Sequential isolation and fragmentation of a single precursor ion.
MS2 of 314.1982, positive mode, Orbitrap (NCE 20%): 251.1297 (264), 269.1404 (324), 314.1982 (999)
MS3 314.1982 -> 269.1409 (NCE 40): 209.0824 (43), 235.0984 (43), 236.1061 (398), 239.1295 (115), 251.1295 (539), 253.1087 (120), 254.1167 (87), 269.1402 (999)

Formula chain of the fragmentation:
C17H24N5O+ -(C2H7N)-> C15H17N4O+
Q: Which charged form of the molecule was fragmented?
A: [M+H]+
Q: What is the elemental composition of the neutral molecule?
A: C17H23N5O
Q: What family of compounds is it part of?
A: Organoheterocyclic compounds > Quinolines and derivatives > Imidazoquinolines
Q: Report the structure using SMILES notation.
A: CCNCc1nc2c(N)nc3ccccc3c2n1CC(C)(C)O
Q: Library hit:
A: Gardiquimod
